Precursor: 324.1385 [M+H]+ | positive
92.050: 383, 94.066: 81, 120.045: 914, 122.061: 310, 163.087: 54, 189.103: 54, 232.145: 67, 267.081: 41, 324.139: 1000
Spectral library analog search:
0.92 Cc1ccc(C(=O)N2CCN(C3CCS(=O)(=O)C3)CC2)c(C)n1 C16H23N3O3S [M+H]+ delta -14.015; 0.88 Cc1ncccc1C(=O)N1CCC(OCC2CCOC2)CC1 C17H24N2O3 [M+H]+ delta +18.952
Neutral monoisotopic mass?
323.1304
Formula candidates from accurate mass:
C15H21N3O3S (+2.7 ppm), C16H22NO4P (+8.0 ppm), C20H21NOS (-9.8 ppm); 42 CHNOPSFCl formulas within 10 ppm
Molecular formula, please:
C15H21N3O3S
Main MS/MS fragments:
232.145 C13H18N3O+, 122.061 C7H8NO+, 120.045 C7H6NO+, 94.066 C6H8N+, 92.050 C6H6N+
Best-matching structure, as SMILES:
Cc1ccc(C(=O)N2CCN(C3CCS(=O)(=O)C3)CC2)cn1
MS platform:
Bruker timsTOF Pro 2
Energy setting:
stepped 20/40/60 eV
Collision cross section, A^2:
171.3
